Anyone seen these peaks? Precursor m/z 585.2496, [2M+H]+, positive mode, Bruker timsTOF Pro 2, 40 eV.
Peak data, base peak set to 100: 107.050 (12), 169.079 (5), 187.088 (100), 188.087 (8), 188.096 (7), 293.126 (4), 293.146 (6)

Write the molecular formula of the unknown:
C18H16N2O2
Which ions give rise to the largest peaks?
187.088 C11H11N2O+; 169.079 C11H9N2+; 107.050 C7H7O+
Diagnostic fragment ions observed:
107.050 = hydroxybenzyl
RDBE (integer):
12
So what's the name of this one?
N-[(4-hydroxyphenyl)methyl]-N-methylisoquinoline-1-carboxamide
Please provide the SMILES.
CN(Cc1ccc(O)cc1)C(=O)c1nccc2ccccc12
